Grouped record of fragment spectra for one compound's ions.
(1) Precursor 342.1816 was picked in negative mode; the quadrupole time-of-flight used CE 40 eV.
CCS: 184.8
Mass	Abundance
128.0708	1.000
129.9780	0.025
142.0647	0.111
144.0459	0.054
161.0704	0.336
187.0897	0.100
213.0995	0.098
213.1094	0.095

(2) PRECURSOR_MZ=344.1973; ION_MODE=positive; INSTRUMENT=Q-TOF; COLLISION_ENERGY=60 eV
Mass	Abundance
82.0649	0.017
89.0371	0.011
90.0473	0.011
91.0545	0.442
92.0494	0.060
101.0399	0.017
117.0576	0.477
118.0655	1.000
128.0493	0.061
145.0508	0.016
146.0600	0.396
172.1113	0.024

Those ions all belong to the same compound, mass 343.1889 from 342.1816 as [M-H]-, 343.1900 from 344.1973 as [M+H]+.
1. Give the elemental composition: C19H25N3O3
2. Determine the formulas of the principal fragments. from the [M-H]- precursor, 161.0704 C9H9N2O-; 144.0459 C9H6NO-; 128.0708 C6H10NO2-
3. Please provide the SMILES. O=C(O)CN(CC1CC1)C1CC(NC(=O)C2CC2c2cccnc2)C1
4. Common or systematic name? 2-[(cyclopropylmethyl)({3-[2-(pyridin-3-yl)cyclopropaneamido]cyclobutyl})amino]acetic acid
